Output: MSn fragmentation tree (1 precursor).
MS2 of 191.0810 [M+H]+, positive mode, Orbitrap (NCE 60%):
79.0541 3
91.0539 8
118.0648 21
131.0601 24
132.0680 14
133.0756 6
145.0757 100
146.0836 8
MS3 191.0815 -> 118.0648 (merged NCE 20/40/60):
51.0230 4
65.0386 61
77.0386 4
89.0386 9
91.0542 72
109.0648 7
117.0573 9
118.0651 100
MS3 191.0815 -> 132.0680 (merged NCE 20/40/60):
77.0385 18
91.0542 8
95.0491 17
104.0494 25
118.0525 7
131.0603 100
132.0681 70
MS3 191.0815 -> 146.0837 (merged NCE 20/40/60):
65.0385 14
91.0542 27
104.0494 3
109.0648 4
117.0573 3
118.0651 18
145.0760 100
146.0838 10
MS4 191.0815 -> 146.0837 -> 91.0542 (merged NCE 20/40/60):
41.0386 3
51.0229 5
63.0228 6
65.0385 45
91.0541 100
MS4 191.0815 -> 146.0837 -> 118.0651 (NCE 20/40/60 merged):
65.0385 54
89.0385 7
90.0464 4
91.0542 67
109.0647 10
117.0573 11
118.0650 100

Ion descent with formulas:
C10H11N2O2+ -(C2H3O2)-> C8H8N2+
C10H11N2O2+ -(CHO2)-> C9H10N2+ -(CH2N)-> C8H8N+
Give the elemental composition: C10H10N2O2. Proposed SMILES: Cc1ccc2c(c1)ncn2CC(=O)O. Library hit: 2-(5-methyl-1H-1,3-benzodiazol-1-yl)acetic acid.
